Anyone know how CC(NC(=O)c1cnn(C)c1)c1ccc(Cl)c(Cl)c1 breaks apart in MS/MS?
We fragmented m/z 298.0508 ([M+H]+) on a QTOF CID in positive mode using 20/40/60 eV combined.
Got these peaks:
#ProductMz, Relative intensity, Annotation
75.023, 13, C6H3+
82.028, 2, 
83.060, 16, C4H7N2+
101.039, 48, C8H5+
102.047, 67, C8H6+
109.040, 89, C5H5N2O+
111.000, 3, C6H4Cl+
126.067, 100, C5H8N3O+
129.045, 2, 
137.016, 51, C8H6Cl+
172.992, 93, C8H7Cl2+
298.050, 3, C13H14Cl2N3O+
CCS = 169.1
